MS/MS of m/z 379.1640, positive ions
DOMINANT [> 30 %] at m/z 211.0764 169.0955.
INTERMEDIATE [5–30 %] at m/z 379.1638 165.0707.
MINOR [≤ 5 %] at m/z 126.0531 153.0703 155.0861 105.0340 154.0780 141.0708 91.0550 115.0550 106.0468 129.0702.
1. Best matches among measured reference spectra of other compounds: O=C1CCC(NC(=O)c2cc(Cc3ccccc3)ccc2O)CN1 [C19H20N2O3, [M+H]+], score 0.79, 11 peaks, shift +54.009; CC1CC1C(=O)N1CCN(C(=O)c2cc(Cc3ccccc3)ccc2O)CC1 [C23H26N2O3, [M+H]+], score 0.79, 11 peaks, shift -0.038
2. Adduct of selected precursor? [M+H]+
3. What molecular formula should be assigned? C20H21F3N2O2
4. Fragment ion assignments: 211.0764 C14H11O2+, 169.0955 C6H12F3N2+, 153.0703 C12H9+, 126.0531 C4H7F3N+
5. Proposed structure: O=C(c1cc(Cc2ccccc2)ccc1O)N1CCN(CC(F)(F)F)CC1
6. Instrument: Bruker timsTOF Pro 2
7. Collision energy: stepped 20/40/60 eV
8. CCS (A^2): 185.3
